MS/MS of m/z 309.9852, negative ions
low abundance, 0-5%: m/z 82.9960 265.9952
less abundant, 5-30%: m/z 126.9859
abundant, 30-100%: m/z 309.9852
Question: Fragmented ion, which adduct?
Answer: [M-H]-
Question: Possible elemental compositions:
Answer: C9H11Cl2F4NS (-0.2 ppm), C12H9NO5S2 (+0.8 ppm), C11H5NO10 (+3.6 ppm), C9H2FN5O7 (-4.3 ppm); 34 CHNOPSFCl formulas within 5 ppm
Question: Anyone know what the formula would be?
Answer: C12H9NO5S2
Question: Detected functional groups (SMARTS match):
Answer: carboxylic acid; amide; sulfonamide; benzene ring; thiophene
Question: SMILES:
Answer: O=C(O)c1ccc(C(=O)NS(=O)(=O)c2ccccc2)s1
Question: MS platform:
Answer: Orbitrap ID-X
Question: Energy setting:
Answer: NCE 20%
